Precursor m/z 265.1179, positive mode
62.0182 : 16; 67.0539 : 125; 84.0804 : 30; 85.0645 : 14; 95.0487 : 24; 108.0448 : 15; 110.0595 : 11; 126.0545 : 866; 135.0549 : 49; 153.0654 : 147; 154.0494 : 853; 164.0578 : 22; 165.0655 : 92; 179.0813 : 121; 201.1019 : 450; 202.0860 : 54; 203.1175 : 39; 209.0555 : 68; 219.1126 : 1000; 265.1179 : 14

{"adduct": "[M+H]+", "candidate_formulas": "C13H16N2O4 (-1.5 ppm), C13H22ClFS (-3.2 ppm), C8H16F4N2O3 (+3.5 ppm); 7 CHNOPSFCl formulas within 5 ppm", "formula": "C13H16N2O4", "neutral_losses": "CH2O2 (formic acid (or H2O + CO)) to 219.1126", "smiles": "COc1ccnc(C(=O)NC(CC2CC2)C(=O)O)c1", "instrument": "Orbitrap ID-X", "collision_energy": "NCE 30%"}
